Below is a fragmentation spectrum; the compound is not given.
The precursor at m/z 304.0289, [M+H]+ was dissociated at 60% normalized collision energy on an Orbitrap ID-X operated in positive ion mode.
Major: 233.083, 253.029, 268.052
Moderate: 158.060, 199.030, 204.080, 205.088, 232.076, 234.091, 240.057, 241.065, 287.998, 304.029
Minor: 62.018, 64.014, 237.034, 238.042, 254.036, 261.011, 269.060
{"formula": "C16H11Cl2NO", "groups": "benzene ring, pyridine, aryl chloride", "smiles": "Cn1c(=O)c(-c2ccc(Cl)cc2)c(Cl)c2ccccc21"}
